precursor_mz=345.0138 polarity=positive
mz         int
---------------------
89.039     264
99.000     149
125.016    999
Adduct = [M+H]+
Candidate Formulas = C13H13ClN2O3S2 (+2.6 ppm), C7H15ClF2N2O5S2 (-4.0 ppm), C8H13ClF3O7P (+7.5 ppm), C11H12ClF3N2OS2 (+9.8 ppm); 144 CHNOPSFCl formulas within 10 ppm
Formula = C13H13ClN2O3S2
Precursor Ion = C13H14ClN2O3S2+
Fragments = 125.016 C7H6Cl+; 89.039 C7H5+
Smiles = CNS(=O)(=O)c1csc(C(=O)NCc2cccc(Cl)c2)c1
Instrument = Bruker timsTOF Pro 2
Collision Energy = 60 eV
Ccs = 183.2
